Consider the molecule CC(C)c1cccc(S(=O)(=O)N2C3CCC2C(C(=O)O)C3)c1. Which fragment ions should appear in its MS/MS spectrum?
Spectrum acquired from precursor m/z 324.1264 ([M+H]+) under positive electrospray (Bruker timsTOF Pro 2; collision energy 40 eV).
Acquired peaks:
<peaks>
91.0545  632;
117.0703  109;
119.0858  1000;
123.0682  161;
147.0919  90;
167.0531  90;
183.0481  66;
250.0909  49
</peaks>
Ion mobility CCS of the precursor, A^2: 170.8
